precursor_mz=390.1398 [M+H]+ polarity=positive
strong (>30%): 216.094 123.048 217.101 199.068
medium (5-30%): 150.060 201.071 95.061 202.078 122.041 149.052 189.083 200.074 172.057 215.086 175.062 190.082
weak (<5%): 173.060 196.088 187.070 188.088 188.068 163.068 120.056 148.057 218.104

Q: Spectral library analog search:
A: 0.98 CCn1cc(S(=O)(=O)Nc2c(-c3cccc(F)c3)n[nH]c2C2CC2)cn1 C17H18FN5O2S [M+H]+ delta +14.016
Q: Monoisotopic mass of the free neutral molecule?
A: 389.1322
Q: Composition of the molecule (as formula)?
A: C18H20FN5O2S
Q: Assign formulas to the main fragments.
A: 216.094 C12H11FN3+; 202.078 C11H9FN3+; 199.068 C12H8FN2+
Q: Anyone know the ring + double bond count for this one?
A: 11
Q: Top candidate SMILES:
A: CC(C)n1cc(S(=O)(=O)Nc2c(-c3cccc(F)c3)n[nH]c2C2CC2)cn1
Q: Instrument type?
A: Bruker timsTOF Pro 2
Q: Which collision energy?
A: 40 eV
Q: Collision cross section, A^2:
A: 191.8
